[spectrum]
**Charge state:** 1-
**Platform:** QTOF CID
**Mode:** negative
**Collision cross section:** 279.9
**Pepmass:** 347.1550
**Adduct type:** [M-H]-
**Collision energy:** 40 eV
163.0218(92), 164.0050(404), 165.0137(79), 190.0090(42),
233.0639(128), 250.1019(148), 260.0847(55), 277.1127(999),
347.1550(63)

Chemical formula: C17H24N4O2S. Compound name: 2-amino-N-(2-butanamido-1,3-benzothiazol-6-yl)-2-methylpentanamide. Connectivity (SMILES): CCCC(=O)Nc1nc2ccc(NC(=O)C(C)(N)CCC)cc2s1.
